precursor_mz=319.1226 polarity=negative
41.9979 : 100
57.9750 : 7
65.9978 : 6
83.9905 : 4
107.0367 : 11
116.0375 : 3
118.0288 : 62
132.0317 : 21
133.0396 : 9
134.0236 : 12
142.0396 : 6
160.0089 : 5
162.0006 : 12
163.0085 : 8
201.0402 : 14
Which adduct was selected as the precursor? [M-H]-
Monoisotopic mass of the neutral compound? 320.1307
What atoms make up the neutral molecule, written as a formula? C15H20N4O2S
Formula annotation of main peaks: 201.0402 C9H5N4O2-; 41.9979 CNO-
Which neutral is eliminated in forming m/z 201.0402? C6H14S
Any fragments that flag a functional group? 41.9979 = cyanate
Any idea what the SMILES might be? CCCSc1n[nH]c(=O)nc1Nc1ccccc1OC(C)C
Instrument: Orbitrap ID-X
Which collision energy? NCE 60%
